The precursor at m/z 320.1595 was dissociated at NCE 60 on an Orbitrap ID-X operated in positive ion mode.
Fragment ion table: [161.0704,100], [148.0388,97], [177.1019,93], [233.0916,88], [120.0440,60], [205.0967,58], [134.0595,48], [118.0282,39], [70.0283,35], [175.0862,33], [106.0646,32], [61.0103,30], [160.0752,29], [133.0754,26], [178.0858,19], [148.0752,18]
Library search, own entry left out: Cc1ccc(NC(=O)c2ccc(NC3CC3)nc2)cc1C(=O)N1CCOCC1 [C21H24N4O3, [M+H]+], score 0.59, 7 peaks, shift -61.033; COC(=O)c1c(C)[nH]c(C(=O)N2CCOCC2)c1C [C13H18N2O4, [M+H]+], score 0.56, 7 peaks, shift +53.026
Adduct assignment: [M+H]+
Formulas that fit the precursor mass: C10H22N7O3P (+0.2 ppm), C11H21F4N3O3 (+1.0 ppm), C16H21N3O4 (-3.1 ppm); 15 CHNOPSFCl formulas within 5 ppm
Based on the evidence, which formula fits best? C16H21N3O4
Note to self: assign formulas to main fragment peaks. 233.0916 C12H13N2O3+, 177.1019 C10H13N2O+, 161.0704 C9H9N2O+, 148.0388 C8H6NO2+, 120.0440 C7H6NO+
Class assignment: Benzene and substituted derivatives / Benzoic acids and derivatives
Annotated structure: Nc1cc(C(=O)N2CCOCC2)cc(C(=O)N2CCOCC2)c1
